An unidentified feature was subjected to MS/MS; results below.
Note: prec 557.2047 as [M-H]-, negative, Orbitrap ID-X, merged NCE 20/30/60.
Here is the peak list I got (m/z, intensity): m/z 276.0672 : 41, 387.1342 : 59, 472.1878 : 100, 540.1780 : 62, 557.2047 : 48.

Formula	C27H31FN4O8
Name	Eravacycline
Smiles	CN(C)C1C(=O)C(C(N)=O)=C(O)C2(O)C(=O)C3=C(O)c4c(O)c(NC(=O)CN5CCCC5)cc(F)c4CC3CC12
